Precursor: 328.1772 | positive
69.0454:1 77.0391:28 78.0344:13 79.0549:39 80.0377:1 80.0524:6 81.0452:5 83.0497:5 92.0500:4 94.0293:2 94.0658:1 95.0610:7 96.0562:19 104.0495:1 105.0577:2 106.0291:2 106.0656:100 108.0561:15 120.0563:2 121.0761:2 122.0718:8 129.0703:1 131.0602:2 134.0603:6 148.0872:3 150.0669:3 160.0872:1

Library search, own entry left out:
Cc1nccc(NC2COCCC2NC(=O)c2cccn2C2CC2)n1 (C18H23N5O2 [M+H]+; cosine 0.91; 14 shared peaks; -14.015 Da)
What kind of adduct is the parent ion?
[M+H]+
Best-fit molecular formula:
C17H21N5O2
Major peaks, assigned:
134.0603 C8H8NO+; 122.0718 C6H8N3+; 108.0561 C5H6N3+; 106.0656 C7H8N+; 96.0562 C4H6N3+; 95.0610 C5H7N2+; 78.0344 C5H4N+; 77.0391 C6H5+
Total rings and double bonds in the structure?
10
Can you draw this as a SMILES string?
O=C(NC1CCOCC1Nc1ccncn1)c1cccn1C1CC1
Instrument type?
Bruker timsTOF Pro 2
Collision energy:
60 eV
CCS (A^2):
183.3
